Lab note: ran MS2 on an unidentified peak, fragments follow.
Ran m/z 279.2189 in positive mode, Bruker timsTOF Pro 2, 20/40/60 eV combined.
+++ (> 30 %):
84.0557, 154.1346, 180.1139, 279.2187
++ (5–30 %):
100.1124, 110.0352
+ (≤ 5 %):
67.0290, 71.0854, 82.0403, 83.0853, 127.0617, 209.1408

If [M+H]+ is correct, the neutral compound is 279.2189 - 1.0073 = 278.2116 Da.
At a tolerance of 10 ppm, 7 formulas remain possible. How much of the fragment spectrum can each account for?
C12H27FN4O2 -0.6 ppm, 4%
C15H26N4O +3.5 ppm, 100%
C8H23FN10 +9.0 ppm, 70%
Given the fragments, C15H26N4O is the most plausible formula (+3.5 ppm; RDBE 5).
Taking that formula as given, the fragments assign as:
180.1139 C9H14N3O+, loss of C6H13N
154.1346 C8H16N3+, loss of C7H11NO
110.0352 C4H4N3O+, loss of C11H23N
100.1124 C6H14N+, loss of C9H13N3O
84.0557 C3H6N3+, loss of C12H21NO
Bond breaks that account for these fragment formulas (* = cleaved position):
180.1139 *C(=O)Nc1ccnn1CCC(C)C
154.1346 *Nc1ccnn1CCC(C)C
110.0352 *C(=O)Nc1ccnn1*
100.1124 *NC1CCCCC1
The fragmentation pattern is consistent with CC(C)CCn1nccc1NC(=O)NC1CCCCC1, formula C15H26N4O.
